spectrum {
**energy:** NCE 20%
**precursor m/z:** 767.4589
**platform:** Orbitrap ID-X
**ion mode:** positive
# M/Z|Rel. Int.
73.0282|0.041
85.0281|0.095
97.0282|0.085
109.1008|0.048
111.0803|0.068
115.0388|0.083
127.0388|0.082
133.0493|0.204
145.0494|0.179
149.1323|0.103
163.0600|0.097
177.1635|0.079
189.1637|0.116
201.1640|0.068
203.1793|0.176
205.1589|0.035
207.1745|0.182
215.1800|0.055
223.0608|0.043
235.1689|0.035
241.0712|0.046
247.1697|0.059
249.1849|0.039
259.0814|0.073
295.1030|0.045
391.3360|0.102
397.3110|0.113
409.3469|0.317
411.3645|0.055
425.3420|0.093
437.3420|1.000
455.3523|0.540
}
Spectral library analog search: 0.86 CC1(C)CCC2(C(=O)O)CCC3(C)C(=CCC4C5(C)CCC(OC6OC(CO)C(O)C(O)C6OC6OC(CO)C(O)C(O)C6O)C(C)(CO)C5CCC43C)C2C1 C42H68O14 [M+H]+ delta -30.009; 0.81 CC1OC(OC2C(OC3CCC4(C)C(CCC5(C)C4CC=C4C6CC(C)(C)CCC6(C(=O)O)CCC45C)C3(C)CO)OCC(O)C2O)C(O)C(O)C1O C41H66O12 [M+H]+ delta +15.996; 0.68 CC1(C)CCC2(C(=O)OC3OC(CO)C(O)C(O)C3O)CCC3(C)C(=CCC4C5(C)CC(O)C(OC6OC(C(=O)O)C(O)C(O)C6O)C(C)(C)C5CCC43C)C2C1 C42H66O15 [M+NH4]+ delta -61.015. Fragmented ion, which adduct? [M+H]+. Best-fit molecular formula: C41H66O13. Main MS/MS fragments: 455.3523 C30H47O3+; 437.3420 C30H45O2+; 409.3469 C29H45O+; 207.1745 C14H23O+; 203.1793 C15H23+; 189.1637 C14H21+; 145.0494 C6H9O4+; 133.0493 C5H9O4+. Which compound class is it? Prenol lipids / Triterpenoids. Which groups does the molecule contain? carboxylic acid, alcohol, glycoside. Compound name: Cauloside C. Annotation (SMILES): CC1(C)CCC2(C(=O)O)CCC3(C)C(=CCC4C5(C)CCC(OC6OCC(O)C(O)C6OC6OC(CO)C(O)C(O)C6O)C(C)(CO)C5CCC43C)C2C1. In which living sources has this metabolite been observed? Hedera taurica, Caulophyllum thalictroides, Caulophyllum robustum, among others.
